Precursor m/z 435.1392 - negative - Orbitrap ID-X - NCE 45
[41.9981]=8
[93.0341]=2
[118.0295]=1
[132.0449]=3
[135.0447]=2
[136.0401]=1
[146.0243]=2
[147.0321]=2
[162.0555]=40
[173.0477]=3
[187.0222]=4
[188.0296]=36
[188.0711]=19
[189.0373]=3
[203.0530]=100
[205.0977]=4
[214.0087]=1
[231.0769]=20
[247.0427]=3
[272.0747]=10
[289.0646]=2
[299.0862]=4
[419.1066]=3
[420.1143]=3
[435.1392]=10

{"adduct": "[M-H]-", "candidate_formulas": "C16H24Cl2F2N8 (-1.0 ppm), C14H28ClF3N6S2 (+1.7 ppm), C24H24N2O4S (+1.8 ppm), C27H21ClN4 (+2.3 ppm), C12H24F3N6O6P (+4.1 ppm); 118 CHNOPSFCl formulas within 5 ppm", "formula": "C24H24N2O4S", "fragments": "272.0747 C15H14NO2S-; 231.0769 C12H11N2O3-; 205.0977 C11H13N2O2-; 203.0530 C12H11OS-; 188.0711 C11H10NO2-; 188.0296 C11H8OS-; 162.0555 C9H8NO2-; 41.9981 CNO-", "rdbe": "14", "smiles": "COc1ccc(-c2cc(C(=O)N3CCN(C(=O)c4cccc(O)c4)CC3)sc2C)cc1"}
